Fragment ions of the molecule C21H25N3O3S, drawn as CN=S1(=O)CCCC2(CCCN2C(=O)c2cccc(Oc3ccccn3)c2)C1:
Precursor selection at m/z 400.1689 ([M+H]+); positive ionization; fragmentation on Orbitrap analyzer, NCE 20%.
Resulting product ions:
110.0960(34)
154.0681(40)
185.0833(260)
198.0547(201)
227.1306(48)
279.1129(109)
305.1647(66)
321.1594(999)
322.1678(27)
351.1153(25)
369.1253(38)
400.1683(642)
